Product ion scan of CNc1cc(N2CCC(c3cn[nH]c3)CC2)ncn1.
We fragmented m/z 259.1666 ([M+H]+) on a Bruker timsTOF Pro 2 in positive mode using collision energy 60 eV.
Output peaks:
strong (>30%): 81.046 [C4H5N2+] 109.065 [C5H7N3+] 137.083 [C6H9N4+]
medium (5-30%): 79.030 [C4H3N2+] 80.051 [C5H6N+] 93.046 [C5H5N2+] 95.049 [C4H5N3+] 95.061 [C5H7N2+] 107.062 [C6H7N2+] 108.056 [C5H6N3+] 110.072 [C5H8N3+] 122.072 [C6H8N3+] 123.067 [C5H7N4+] 135.068 [C6H7N4+] 149.083 [C7H9N4+] 163.099 [C8H11N4+]
Ion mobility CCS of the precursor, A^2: 166.1
